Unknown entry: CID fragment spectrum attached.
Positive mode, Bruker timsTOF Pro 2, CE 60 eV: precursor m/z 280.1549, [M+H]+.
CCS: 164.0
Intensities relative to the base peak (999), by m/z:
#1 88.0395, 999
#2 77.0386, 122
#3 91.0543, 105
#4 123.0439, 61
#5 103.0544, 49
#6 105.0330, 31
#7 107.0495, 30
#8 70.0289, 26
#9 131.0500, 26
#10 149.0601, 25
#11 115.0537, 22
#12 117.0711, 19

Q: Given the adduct [M+H]+, what is the neutral mass? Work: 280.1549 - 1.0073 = 279.1476 Da.
At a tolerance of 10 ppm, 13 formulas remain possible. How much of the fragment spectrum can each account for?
C15H21NO4 +2.0 ppm, 100%
C13H18FN5O -6.9 ppm, 100%
C8H18FN7O3 +7.6 ppm, 74%
Parsimony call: C15H21NO4 (+2.0 ppm, RDBE 6) beats C13H18FN5O, which covers the fragments equally but needs more heteroatom kinds.
Product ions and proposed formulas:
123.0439 C7H7O2+, loss of C8H15NO2
105.0330 C7H5O+, loss of C8H17NO3
103.0544 C8H7+, loss of C7H15NO4
91.0543 C7H7+, loss of C8H15NO4; benzyl/tropylium
88.0395 C3H6NO2+, loss of C12H16O2
77.0386 C6H5+, loss of C9H17NO4; phenyl
Substructure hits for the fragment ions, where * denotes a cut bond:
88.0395 *NC(=O)OCC
Assigned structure CCOC(=O)NCCOc1cccc2c1OC(C)(C)C2; molecular formula C15H21NO4.
